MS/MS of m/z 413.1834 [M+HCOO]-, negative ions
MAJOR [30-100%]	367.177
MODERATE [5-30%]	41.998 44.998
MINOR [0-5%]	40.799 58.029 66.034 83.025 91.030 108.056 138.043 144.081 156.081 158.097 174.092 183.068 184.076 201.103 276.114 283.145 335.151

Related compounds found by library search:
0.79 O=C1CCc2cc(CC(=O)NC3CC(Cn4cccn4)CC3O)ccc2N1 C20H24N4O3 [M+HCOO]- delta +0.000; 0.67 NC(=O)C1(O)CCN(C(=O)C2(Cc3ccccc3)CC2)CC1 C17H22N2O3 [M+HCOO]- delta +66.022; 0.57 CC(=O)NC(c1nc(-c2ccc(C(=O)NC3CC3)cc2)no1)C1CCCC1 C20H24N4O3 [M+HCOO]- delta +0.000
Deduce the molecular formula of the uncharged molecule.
C20H24N4O3
Parent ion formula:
C21H25N4O5-
Exercise: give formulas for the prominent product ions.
367.177 C20H23N4O3-; 91.030 C5H3N2-; 41.998 CNO-
Are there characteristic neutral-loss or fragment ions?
41.998 = cyanate
SMILES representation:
CCc1cccc2c(CC(=O)N3CC(OC)CC3c3nnc(C)o3)c[nH]c12
Which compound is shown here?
2-(7-ethyl-1H-indol-3-yl)-1-[(2R,4S)-4-methoxy-2-(5-methyl-1,3,4-oxadiazol-2-yl)pyrrolidin-1-yl]ethan-1-one
Instrument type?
Orbitrap ID-X
Which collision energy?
merged NCE 15/20/60
